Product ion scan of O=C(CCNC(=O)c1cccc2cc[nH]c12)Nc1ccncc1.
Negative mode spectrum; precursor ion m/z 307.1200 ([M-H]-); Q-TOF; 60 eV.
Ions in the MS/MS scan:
159.0568 (3, C9H7N2O-), 147.0563 (5, C8H7N2O-), 141.0466 (72, C9H5N2-), 116.0512 (36, C8H6N-), 114.0352 (31, C8H4N-), 93.0465 (100, C5H5N2-)
Ion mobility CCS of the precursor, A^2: 170.5
